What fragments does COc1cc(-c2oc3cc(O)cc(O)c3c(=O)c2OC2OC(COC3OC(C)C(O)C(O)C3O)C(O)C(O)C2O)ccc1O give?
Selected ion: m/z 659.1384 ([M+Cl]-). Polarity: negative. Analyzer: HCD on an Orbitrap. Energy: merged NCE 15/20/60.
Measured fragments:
| m/z | rel. int. |
|---|---|
| 623.1610 | 24 |
| 315.0512 | 76 |
| 314.0433 | 67 |
| 300.0275 | 86 |
| 299.9875 | 3 |
| 299.0597 | 2 |
| 299.0196 | 100 |
| 287.0561 | 5 |
| 286.0478 | 6 |
| 285.0403 | 15 |
| 272.0331 | 8 |
| 271.0246 | 40 |
| 259.0600 | 3 |
| 257.0455 | 7 |
| 255.0299 | 11 |
| 244.0375 | 3 |
| 243.0295 | 21 |
| 151.0029 | 3 |
